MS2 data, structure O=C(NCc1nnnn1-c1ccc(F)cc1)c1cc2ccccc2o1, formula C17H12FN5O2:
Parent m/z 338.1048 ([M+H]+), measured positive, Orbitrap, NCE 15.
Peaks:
145.0282 100 C9H5O2+
149.0508 9
174.0549 29 C10H8NO2+
338.1046 18 C17H13FN5O2+
